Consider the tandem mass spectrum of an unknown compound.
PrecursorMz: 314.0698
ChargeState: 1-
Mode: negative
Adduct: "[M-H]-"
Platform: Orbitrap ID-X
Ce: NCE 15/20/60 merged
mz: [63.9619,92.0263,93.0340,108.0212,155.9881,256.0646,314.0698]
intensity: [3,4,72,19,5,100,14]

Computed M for [M-H]-: 314.0698 + 1.0073 = 315.0771
Formula: C13H17NO6S, -1.8 ppm, RDBE 6 (one of 24 candidates at 5 ppm).
Fragments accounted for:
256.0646 C11H14NO4S-, loss of C2H2O2
155.9881 C6H4O3S-, loss of C7H12NO3
93.0340 C6H5O-, loss of C7H11NO5S
92.0263 C6H4O-, loss of C7H12NO5S
Cleavage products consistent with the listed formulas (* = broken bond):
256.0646 *Oc1ccc(S(=O)(=O)NC2(C)CCOC2)cc1
155.9881 *Oc1ccc(S(*)(=O)=O)cc1
93.0340 *Oc1ccc(*)cc1
92.0263 *Oc1ccc(*)cc1
Confirmed: CC1(NS(=O)(=O)c2ccc(OCC(=O)O)cc2)CCOC1 (C13H17NO6S).
